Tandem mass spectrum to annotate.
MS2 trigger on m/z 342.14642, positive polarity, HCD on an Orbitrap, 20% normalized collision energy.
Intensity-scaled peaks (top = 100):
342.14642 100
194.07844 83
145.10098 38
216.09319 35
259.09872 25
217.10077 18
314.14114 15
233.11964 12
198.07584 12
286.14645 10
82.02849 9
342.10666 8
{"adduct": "[M+H]+", "formula": "C16H16FN7O", "smiles": "C1(NC(=O)c2cnnn2C)CCc2nnc(-c3ccc(F)cc3)n2C1"}
